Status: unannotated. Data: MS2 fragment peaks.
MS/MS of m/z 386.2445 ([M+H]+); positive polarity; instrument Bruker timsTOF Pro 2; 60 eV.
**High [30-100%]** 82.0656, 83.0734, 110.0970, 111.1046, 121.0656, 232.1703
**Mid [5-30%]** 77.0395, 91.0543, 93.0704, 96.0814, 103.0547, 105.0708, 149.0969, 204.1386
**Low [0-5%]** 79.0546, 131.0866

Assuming [M+H]+, subtracting the adduct gives 386.2445 - 1.0073 = 385.2372 Da for the neutral.
Mass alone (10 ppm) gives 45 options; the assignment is C22H31N3O3, error +1.8 ppm, RDBE 9.
How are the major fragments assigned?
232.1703 C15H22NO+, loss of C7H10N2O2
121.0656 C8H9O+, loss of C14H23N3O2
111.1046 C7H13N+, loss of C15H19N2O3
110.0970 C7H12N+, loss of C15H20N2O3
83.0734 C5H9N+, loss of C17H23N2O3
Which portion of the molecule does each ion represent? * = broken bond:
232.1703 *C1CCCCN1CCOc1cccc(CC)c1
121.0656 *Oc1cccc(CC)c1
111.1046 *CCN1CCCCC1*
110.0970 *CCN1CCCCC1*
Identified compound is 1-[2-(3-ethylphenoxy)ethyl]-2-[5-(oxan-4-yl)-1,3,4-oxadiazol-2-yl]piperidine; C22H31N3O3; CCc1cccc(OCCN2CCCCC2c2nnc(C3CCOCC3)o2)c1
